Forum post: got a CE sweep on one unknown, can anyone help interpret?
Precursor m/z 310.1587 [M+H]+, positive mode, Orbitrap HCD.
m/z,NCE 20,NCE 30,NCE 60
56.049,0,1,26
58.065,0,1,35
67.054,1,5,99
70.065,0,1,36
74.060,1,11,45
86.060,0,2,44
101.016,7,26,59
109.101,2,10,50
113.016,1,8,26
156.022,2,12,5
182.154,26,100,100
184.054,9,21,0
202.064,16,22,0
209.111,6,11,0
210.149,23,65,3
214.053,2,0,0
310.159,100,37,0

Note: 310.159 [C15H24N3O2S+] is the top peak at low CE, replaced by 182.154 [C11H20NO+] once the energy is high.
Interpreted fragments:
210.149 C12H20NO2+; 202.064 C7H12N3O2S+; 184.054 C7H10N3OS+; 182.154 C11H20NO+; 156.022 C5H6N3OS+; 113.016 C4H5N2S+; 109.101 C8H13+; 101.016 C3H5N2S+
Predicted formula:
C15H23N3O2S
Resolved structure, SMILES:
O=C(CN1CCOC2(CCCCCC2)C1)Nc1nccs1
